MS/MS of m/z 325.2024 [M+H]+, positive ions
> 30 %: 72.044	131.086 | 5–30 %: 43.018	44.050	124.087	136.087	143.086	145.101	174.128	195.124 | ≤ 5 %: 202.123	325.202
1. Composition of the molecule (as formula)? C19H24N4O
2. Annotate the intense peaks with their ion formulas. 143.086 C11H11+; 131.086 C10H11+; 72.044 C3H6NO+
3. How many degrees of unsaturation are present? 10
4. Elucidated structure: c1ccc2c(c1)C(N(C)C(=O)Cn1nnc3c1CCCC3)CCC2
5. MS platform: Orbitrap ID-X
6. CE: 45% (normalized)
